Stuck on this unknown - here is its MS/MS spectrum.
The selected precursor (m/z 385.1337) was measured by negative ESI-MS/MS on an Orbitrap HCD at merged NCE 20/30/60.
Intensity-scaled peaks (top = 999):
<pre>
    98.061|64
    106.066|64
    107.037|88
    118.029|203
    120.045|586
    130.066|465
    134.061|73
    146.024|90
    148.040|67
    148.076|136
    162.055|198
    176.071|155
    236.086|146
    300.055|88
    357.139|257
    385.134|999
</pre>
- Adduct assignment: [M-H]-
- So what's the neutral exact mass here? 386.1413
- Annotated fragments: 357.139 C18H21N4O2S-; 176.071 C10H10NO2-; 162.055 C9H8NO2-; 148.076 C9H10NO-; 146.024 C8H4NO2-; 130.066 C9H8N-; 120.045 C7H6NO-; 118.029 C7H4NO-
- Interpret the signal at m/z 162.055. C9H8NO2-
- Formula: C19H22N4O3S
- Any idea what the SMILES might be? CC1Oc2ccccc2N(CC(=O)NC2CCN(c3nccs3)CC2)C1=O
